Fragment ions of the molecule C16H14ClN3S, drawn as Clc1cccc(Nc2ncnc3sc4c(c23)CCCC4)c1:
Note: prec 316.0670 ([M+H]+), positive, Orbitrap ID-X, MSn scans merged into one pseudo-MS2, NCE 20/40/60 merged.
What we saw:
peak_mz  Abund  Ion
316.0671  100  C16H15ClN3S+
288.0359  30  C14H11ClN3S+
261.0248  20
189.0481  43  C10H9N2S+
164.0526  18
161.0168  7  C8H5N2S+
134.0058  5
97.0105  9
